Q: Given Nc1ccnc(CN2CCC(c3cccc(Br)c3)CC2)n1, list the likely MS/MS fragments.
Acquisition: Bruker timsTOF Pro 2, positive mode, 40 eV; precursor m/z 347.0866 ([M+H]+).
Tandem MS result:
# minor, below 5%
136.087 [C7H10N3+]	137.082 [C6H9N4+]	146.072 [C8H8N3+]	208.997 [C10H10Br+]	108.057 [C5H6N3+]
# moderate, 5-30%
163.098 [C8H11N4+]	130.078 [C10H10+]	96.056 [C4H6N3+]	70.066 [C4H8N+]	129.071 [C10H9+]	109.064 [C5H7N3+]	180.965 [C8H6Br+]
# major, above 30% of base peak
252.039 [C12H15BrN+]	347.085 [C16H20BrN4+]	345.072
